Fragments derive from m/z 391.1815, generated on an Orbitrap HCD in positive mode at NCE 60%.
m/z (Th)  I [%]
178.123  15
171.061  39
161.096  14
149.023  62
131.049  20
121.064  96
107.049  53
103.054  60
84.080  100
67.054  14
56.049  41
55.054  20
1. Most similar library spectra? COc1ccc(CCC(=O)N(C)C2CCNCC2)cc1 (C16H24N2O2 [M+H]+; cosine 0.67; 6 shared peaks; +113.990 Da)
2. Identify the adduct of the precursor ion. [M+H]+
3. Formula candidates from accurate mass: C15H26N4O8 (-2.2 ppm), C21H24F2N2O3 (-3.3 ppm), C12H26F3N6O3P (-3.6 ppm), C10H28FN8O3PS (+4.0 ppm); 52 CHNOPSFCl formulas within 5 ppm
4. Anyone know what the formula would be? C21H24F2N2O3
5. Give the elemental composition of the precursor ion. C21H25F2N2O3+
6. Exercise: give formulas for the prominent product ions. 121.064 C8H9O+; 103.054 C8H7+; 84.080 C5H10N+
7. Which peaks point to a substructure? 84.080 = tetrahydropyridinium (piperidine type)
8. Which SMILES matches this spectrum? FC(F)Oc1cccc(C(C)NC(=O)N2CCC(c3ccc(O)cc3)CC2)c1
